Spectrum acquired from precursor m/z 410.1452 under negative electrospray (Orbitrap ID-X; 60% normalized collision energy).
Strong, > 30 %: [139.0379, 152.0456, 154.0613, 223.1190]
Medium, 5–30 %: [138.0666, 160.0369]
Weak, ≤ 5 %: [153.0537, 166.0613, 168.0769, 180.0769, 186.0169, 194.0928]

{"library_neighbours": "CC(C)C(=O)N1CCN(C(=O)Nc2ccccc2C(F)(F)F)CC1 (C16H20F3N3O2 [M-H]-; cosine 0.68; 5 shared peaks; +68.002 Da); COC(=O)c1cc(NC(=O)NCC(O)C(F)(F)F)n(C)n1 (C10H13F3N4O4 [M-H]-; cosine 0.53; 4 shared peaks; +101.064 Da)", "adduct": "[M-H]-", "candidate_formulas": "C21H22FN5OS (-1.1 ppm), C18H20F3N5O3 (+1.6 ppm), C14H22N9O4P (-1.8 ppm), C16H25N7O2S2 (+3.3 ppm); 67 CHNOPSFCl formulas within 5 ppm", "formula": "C18H20F3N5O3", "smiles": "COc1cc(N2CCN(C(=O)Nc3cccc(C(F)(F)F)c3)CC2)nc(OC)n1"}
